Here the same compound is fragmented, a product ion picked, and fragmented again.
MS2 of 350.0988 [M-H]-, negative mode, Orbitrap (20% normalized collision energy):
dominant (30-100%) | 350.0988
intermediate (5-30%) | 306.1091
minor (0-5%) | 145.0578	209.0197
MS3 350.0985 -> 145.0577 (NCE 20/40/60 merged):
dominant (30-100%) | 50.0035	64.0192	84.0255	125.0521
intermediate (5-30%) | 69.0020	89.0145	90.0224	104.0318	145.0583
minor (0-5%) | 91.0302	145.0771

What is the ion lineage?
C13H18F2N3O4S- -(C7H11NO4S)-> C6H7F2N2-
Formula: C13H19F2N3O4S
Smiles: Cc1nn(C)c(S(=O)(=O)N2CCCC(CC(=O)O)C2)c1C(F)F
